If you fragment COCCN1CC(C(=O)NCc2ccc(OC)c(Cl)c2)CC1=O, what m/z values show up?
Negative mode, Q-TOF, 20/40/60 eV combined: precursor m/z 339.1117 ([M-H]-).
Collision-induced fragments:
mz=151.992 int=8, mz=154.006 int=22, mz=156.067 int=2, mz=252.044 int=80, mz=323.080 int=8, mz=339.113 int=100
Ion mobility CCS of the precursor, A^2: 187.0
